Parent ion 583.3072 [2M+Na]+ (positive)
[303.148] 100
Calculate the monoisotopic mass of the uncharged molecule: 280.1587. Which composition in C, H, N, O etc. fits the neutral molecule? C15H21FN2O2. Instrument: Bruker timsTOF Pro 2. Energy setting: 40 eV. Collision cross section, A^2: 236.0.
